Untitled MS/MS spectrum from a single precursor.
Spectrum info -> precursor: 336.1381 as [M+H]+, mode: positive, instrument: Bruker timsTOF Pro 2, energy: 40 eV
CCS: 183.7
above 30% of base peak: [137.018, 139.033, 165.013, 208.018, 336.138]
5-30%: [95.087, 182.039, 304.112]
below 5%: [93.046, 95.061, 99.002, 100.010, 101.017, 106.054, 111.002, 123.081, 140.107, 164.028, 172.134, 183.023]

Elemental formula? C16H21N3O3S
Resolved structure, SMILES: COC(=O)C1CCCCCC1NC(=O)c1sc2nccn2c1C
